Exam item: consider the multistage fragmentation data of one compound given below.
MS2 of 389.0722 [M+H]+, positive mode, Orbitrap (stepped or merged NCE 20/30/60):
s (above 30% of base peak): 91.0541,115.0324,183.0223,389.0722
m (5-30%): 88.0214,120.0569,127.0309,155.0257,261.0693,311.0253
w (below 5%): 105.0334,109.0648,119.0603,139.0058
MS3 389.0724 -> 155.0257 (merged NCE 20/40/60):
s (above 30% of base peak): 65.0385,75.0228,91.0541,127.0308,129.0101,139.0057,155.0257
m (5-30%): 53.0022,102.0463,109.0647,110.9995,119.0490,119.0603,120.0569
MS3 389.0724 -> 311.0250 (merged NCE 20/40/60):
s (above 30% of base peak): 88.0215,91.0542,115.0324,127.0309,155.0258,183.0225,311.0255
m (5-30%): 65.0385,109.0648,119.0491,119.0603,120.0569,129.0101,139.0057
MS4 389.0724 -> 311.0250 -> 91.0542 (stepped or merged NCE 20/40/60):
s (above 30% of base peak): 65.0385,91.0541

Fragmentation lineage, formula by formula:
C19H18ClN2O3S+ -(C11H10N2O2S)-> C8H8ClO+
C19H18ClN2O3S+ -(C6H6)-> C13H12ClN2O3S+ -(C6H5ClN2O3S)-> C7H7+
FORMULA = C19H17ClN2O3S
SMILES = O=c1[nH]c(SCCOc2ccc(Cl)cc2)nc(O)c1Cc1ccccc1
